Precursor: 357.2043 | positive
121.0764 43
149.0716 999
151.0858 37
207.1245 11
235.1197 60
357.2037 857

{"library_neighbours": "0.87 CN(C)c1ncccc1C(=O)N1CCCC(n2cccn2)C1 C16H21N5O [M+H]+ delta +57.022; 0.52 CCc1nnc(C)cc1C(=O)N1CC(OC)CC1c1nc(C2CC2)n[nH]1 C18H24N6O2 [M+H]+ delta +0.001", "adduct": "[M+H]+", "candidate_formulas": "C18H24N6O2 (+2.7 ppm), C10H28N8O4S (+4.5 ppm), C19H29FO5 (-8.1 ppm); 47 CHNOPSFCl formulas within 10 ppm", "formula": "C18H24N6O2", "name": "6-[1-(3-cyclopropyl-1-methyl-1H-pyrazole-4-carbonyl)pyrrolidin-3-yl]-2-(dimethylamino)pyrimidin-4-ol", "smiles": "CN(C)c1nc(O)cc(C2CCN(C(=O)c3cn(C)nc3C3CC3)C2)n1", "instrument": "Bruker timsTOF Pro 2", "collision_energy": "20 eV", "ccs": "186.2"}
